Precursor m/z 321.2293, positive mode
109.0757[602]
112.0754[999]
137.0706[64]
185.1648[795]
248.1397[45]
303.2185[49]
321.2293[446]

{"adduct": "[M+H]+", "candidate_formulas": "C10H28N10S (+0.3 ppm), C17H28N4O2 (+2.5 ppm), C15H33N2O3P (-2.7 ppm), C17H36OS2 (+4.0 ppm); 6 CHNOPSFCl formulas within 5 ppm", "formula": "C17H28N4O2", "rdbe": "6", "smiles": "Cc1n[nH]c(C)c1CC(=O)N1CCC(C(=O)NCC(C)C)CC1", "instrument": "Orbitrap ID-X", "collision_energy": "30% (normalized)"}
